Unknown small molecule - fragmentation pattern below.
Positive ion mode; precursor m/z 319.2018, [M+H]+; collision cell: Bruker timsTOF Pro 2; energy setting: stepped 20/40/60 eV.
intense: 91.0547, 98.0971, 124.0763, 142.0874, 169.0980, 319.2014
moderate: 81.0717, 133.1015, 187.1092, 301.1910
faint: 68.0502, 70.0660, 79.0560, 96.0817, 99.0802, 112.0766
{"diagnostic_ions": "91.0547 = benzyl/tropylium", "formula": "C18H26N2O3", "groups": "amide; alcohol; benzene ring; pyrrolidine", "smiles": "C1CC(C(C)O)CN1C(=O)C(=O)NC(C)CCc1ccccc1"}
